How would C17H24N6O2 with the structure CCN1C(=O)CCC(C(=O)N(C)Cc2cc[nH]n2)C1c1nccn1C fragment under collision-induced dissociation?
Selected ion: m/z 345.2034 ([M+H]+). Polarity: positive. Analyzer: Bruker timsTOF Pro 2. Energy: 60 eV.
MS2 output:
81.045 357 C4H5N2+
83.061 143 C4H7N2+
95.061 183 C5H7N2+
98.060 112 C5H8NO+
110.061 89 C6H8NO+
120.068 121 C7H8N2+
121.077 261 C7H9N2+
124.040 84 C6H6NO2+
133.077 999 C8H9N2+
135.092 319 C8H11N2+
138.103 90 C7H12N3+
152.072 404 C8H10NO2+
161.071 300 C9H9N2O+
163.089 80 C9H11N2O+
189.067 100 C10H9N2O2+
Ion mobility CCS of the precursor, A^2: 177.8
